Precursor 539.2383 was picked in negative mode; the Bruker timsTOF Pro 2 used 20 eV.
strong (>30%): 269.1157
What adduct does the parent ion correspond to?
[2M-H]-
Neutral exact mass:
270.1229
MolecularFormula:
C13H14N6O
Deduce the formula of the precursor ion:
C26H27N12O2-
